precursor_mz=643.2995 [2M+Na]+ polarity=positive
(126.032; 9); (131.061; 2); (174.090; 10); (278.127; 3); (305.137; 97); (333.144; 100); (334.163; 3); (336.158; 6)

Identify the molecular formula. C16H18N6O. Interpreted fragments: 333.144 C16H18N6NaO+. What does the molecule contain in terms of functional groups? benzene ring. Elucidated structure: c1ccc(-c2nnn(Cc3noc(C4CCCCC4)n3)n2)cc1. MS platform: Bruker timsTOF Pro 2. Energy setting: 40 eV. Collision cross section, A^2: 249.5.
